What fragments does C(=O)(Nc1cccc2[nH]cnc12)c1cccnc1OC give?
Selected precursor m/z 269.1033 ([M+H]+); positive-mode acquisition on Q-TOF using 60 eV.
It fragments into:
# Dominant [30-100%]
117.045	90.034	78.034
# Intermediate [5-30%]
236.070	221.083	208.075	207.069	194.071	181.064	180.057	169.076	168.064	167.060	155.059	154.054	140.050	136.040	108.045	80.050
